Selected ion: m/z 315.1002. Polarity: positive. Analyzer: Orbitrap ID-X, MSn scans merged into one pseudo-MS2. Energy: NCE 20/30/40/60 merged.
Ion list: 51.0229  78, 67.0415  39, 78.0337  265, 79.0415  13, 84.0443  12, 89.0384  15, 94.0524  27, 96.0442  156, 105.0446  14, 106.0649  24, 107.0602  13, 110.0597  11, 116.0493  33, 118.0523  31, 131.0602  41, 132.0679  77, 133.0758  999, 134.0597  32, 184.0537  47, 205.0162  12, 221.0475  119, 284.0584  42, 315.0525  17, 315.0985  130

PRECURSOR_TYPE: [M+H]+. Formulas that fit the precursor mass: C16H14F4O2 (-0.2 ppm), C8H19ClN6O3S (+0.4 ppm), C16H15ClN4O (-1.6 ppm), C13H18N2O5S (-2.3 ppm); 32 CHNOPSFCl formulas within 5 ppm. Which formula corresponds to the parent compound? C13H18N2O5S. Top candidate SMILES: Cc1cc(=O)c(OCC(=O)NCC2CCS(=O)(=O)C2)c[nH]1.
